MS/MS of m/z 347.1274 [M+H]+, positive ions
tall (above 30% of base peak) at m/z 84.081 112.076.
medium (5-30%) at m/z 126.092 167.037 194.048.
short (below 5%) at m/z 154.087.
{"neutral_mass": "346.1197", "formula": "C17H19ClN4O2", "precursor_ion": "C17H20ClN4O2+", "fragments": "126.092 C7H12NO+; 112.076 C6H10NO+; 84.081 C5H10N+", "diagnostic_ions": "84.081 = tetrahydropyridinium (piperidine type)", "smiles": "CC(=O)N1CCCC(C(=O)Nc2cccc(Cl)c2-n2cccn2)C1", "instrument": "Bruker timsTOF Pro 2", "collision_energy": "40 eV", "ccs": "173.5"}
